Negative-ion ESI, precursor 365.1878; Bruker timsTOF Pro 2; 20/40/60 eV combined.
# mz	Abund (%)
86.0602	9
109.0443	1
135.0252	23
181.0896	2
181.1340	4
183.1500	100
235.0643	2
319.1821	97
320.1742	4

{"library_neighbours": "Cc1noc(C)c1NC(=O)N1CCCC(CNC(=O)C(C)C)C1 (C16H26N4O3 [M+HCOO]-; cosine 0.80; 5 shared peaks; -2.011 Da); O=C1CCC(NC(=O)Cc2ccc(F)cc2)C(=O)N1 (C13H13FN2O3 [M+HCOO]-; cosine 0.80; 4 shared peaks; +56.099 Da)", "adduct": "[M+HCOO]-", "neutral_mass": "320.1900", "candidate_formulas": "C18H25FN2O2 (-1.3 ppm), C13H25F5N2O (+2.8 ppm), C11H25FN8S (-3.4 ppm), C20H29ClO (-3.4 ppm), C16H30FO3P (-6.4 ppm); 19 CHNOPSFCl formulas within 10 ppm", "formula": "C18H25FN2O2", "fragments": "319.1821 C18H24FN2O2-, 183.1500 C10H19N2O-, 181.1340 C10H17N2O-, 135.0252 C8H4FO-, 86.0602 C4H8NO-", "neutral_losses": "CH2O2 (formic acid from the adduct) to 319.1821", "groups": "amide, benzene ring, piperidine, aryl fluoride", "smiles": "CC(C)C(=O)NCC1CCCN(C(=O)Cc2cccc(F)c2)C1"}
